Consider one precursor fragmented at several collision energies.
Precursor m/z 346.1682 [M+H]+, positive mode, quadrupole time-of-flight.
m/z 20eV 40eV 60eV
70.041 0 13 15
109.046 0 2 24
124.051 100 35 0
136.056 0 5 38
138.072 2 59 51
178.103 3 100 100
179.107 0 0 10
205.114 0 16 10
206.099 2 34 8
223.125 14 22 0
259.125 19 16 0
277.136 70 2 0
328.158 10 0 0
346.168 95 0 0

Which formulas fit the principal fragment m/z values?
328.158 C17H19FN5O+; 277.136 C15H18FN2O2+; 259.125 C15H16FN2O+; 223.125 C12H16FN2O+; 206.099 C12H13FNO+; 205.114 C12H14FN2+; 178.103 C11H13FN+; 138.072 C8H9FN+
Provide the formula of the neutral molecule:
C17H20FN5O2
Identify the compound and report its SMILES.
N1(c2ccc(F)cc2C)CCCC(NC(=O)CCn2cncn2)C1=O
